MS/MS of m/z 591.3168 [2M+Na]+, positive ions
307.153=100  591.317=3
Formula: C16H20N4O
Instrument: Bruker timsTOF Pro 2
Collision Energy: 20 eV
Ccs: 263.4
